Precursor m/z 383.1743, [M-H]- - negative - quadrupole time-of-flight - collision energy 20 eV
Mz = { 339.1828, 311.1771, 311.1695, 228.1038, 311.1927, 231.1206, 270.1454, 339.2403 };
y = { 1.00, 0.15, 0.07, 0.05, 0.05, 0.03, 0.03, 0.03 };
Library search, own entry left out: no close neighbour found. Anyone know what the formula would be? C20H24N4O4. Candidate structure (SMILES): C1COCCC1c1ccc(C(=O)N2CCCC(n3cc(C(=O)O)nn3)C2)cc1.
